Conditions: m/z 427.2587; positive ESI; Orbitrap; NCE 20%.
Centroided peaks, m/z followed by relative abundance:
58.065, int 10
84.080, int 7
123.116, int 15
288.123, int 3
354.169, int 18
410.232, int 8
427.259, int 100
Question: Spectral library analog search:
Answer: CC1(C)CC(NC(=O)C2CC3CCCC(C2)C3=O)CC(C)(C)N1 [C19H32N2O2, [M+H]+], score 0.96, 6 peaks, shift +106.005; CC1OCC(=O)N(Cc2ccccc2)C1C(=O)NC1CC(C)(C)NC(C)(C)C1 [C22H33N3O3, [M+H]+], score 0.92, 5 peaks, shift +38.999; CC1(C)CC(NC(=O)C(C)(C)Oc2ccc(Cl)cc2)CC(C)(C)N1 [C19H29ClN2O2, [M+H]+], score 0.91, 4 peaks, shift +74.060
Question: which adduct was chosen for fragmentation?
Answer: [M+H]+
Question: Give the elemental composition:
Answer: C25H34N2O4
Question: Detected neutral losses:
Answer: H3N (ammonia) to 410.232
Question: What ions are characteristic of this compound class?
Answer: 84.080 = tetrahydropyridinium (piperidine type)
Question: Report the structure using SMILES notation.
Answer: C1CCc2c1c(=O)oc1cc(C)cc(OC(C)C(=O)NC3CC(C)(C)NC(C)(C)C3)c21
